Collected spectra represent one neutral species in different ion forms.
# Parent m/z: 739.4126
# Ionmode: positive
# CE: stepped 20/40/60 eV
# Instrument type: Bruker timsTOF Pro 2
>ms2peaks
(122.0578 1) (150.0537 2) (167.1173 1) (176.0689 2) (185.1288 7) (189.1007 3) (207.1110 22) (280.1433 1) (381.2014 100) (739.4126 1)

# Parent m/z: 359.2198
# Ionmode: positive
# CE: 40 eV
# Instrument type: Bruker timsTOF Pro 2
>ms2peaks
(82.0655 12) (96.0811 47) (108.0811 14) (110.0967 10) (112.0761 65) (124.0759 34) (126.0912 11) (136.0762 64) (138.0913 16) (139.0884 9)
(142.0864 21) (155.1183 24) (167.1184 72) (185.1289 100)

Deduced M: 358.2117 from 739.4126 as [2M+Na]+, 358.2125 from 359.2198 as [M+H]+.
Deduce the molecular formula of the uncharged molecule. C18H26N6O2. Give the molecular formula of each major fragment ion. from the [M+H]+ precursor, 185.1289 C9H17N2O2+, 167.1184 C9H15N2O+, 136.0762 C8H10NO+, 112.0761 C6H10NO+, 96.0811 C6H10N+. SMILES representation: CNC(=O)CC1(O)CCCN(Cc2nnnn2-c2c(C)cccc2C)C1. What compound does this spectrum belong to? 2-(1-{[1-(2,6-dimethylphenyl)-1H-1,2,3,4-tetrazol-5-yl]methyl}-3-hydroxypiperidin-3-yl)-N-methylacetamide.
